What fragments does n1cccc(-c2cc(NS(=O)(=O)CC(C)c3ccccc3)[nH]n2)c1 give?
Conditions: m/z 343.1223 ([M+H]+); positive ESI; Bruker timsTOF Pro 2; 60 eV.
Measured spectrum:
78.035 = 2 = C5H4N+ | 79.043 = 14 = C5H5N+ | 104.050 = 58 | 116.050 = 3 | 131.061 = 100
159.067 = 19 = C8H7N4+ | 160.075 = 30
Ion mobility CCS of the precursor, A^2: 184.8
